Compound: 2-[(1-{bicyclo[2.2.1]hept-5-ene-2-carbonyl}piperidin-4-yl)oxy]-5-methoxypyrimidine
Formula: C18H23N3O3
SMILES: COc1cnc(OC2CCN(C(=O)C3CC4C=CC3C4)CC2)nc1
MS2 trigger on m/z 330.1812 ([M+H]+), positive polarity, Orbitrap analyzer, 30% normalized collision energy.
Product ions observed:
#1 56.049 (rel. 3) <C3H6N+>
#2 84.080 (rel. 100) <C5H10N+>
#3 93.069 (rel. 6) <C7H9+>
#4 121.064 (rel. 12) <C8H9O+>
#5 127.050 (rel. 34) <C5H7N2O2+>
#6 136.075 (rel. 3) <C8H10NO+>
#7 138.091 (rel. 80) <C8H12NO+>
#8 204.138 (rel. 15) <C13H18NO+>
#9 264.135 (rel. 7) <C13H18N3O3+>
#10 330.183 (rel. 5) <C18H24N3O3+>
